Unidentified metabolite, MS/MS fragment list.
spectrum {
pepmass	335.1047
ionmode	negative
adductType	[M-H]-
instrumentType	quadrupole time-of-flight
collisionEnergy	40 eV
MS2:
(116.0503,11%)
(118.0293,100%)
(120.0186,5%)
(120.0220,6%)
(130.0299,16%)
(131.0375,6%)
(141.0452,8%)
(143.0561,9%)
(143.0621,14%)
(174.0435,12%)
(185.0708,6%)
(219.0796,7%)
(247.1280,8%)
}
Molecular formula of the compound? C19H16N2O4
Candidate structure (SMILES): O=C(O)C1c2ccccc2CCN1C(=O)Cc1noc2ccccc12
